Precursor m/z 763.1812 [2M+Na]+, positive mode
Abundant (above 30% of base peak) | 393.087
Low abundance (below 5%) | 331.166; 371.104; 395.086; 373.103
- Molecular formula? C17H17F3N2O2S
- MS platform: Bruker timsTOF Pro 2
- Energy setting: 20/40/60 eV combined
- Collision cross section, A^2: 258.8
